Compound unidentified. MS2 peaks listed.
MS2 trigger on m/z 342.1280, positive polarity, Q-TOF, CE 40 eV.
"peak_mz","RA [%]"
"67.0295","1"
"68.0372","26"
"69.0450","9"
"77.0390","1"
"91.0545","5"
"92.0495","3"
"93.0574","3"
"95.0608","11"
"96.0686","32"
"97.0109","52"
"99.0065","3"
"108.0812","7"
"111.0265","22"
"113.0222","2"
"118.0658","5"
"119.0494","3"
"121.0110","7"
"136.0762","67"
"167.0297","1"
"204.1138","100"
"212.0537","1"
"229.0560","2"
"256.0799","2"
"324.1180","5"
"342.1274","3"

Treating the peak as [M+H]+ leaves a neutral of 342.1280 - 1.0073 = 341.1207 Da.
Accurate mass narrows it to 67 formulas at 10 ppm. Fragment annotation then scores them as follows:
C15H20FN3O3S -0.6 ppm, 99%
C9H21FN7O2PS +2.4 ppm, 100%
C18H19N3O2S +2.7 ppm, 100%
Fragment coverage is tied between C18H19N3O2S and C9H21FN7O2PS; the assignment is C18H19N3O2S (+2.7 ppm, RDBE 11).
Interpreting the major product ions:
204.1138 C11H14N3O+, loss of C7H6OS
136.0762 C8H10NO+, loss of C10H10N2OS
111.0265 C6H7S+, loss of C12H13N3O2
97.0109 C5H5S+, loss of C13H15N3O2
96.0686 C5H8N2+, loss of C13H12NO2S
95.0608 C5H7N2+, loss of C13H13NO2S
68.0372 C3H4N2+, loss of C15H16NO2S
Likely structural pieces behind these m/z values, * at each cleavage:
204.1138 *Nc1cccc(OCCn2ccnc2)c1
136.0762 *CCOc1cccc(N*)c1
111.0265 *CCc1ccsc1
97.0109 *Cc1ccsc1
Formula C18H19N3O2S - structure O=C(CCc1ccsc1)Nc1cccc(OCCn2ccnc2)c1.
